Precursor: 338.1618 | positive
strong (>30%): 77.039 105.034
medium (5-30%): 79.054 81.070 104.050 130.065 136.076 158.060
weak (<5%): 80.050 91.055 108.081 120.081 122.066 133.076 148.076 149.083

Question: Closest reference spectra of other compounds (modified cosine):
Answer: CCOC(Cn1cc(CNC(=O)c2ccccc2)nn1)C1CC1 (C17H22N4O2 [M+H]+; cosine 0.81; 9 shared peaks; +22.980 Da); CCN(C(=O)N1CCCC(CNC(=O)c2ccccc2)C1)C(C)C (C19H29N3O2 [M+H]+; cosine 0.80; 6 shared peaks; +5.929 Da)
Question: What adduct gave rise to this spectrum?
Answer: [M+H]+
Question: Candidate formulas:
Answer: C18H19N5O2 (+1.9 ppm), C16H24N3O3P (-3.0 ppm), C15H23ClF3N3 (+3.7 ppm), C15H23N5O2S (-8.1 ppm); 38 CHNOPSFCl formulas within 10 ppm
Question: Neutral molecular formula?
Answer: C18H19N5O2
Question: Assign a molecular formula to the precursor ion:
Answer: C18H20N5O2+
Question: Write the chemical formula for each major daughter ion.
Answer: 105.034 C7H5O+; 79.054 C6H7+; 77.039 C6H5+
Question: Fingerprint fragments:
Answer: 105.034 = benzoyl, 77.039 = phenyl
Question: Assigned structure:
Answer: O=C(NCc1cn(Cc2noc3c2CCCC3)nn1)c1ccccc1
Question: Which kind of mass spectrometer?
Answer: Bruker timsTOF Pro 2
Question: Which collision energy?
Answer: 40 eV
Question: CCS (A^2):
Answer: 188.4
